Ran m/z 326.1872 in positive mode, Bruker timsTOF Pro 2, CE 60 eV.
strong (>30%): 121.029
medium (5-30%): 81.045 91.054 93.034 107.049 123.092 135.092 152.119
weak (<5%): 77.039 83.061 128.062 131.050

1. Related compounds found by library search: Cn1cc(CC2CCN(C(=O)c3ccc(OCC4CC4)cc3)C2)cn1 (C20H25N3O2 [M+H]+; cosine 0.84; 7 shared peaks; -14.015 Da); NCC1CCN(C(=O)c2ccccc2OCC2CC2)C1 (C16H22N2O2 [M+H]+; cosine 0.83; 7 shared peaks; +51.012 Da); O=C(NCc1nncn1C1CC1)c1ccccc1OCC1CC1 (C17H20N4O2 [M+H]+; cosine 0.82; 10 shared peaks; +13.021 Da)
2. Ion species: [M+H]+
3. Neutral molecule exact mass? 325.1790
4. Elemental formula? C19H23N3O2
5. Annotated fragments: 152.119 C8H14N3+; 121.029 C7H5O2+; 93.034 C6H5O+
6. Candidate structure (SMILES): O=C(c1ccccc1OC1CCC1)N1CCCC(c2ccn[nH]2)C1
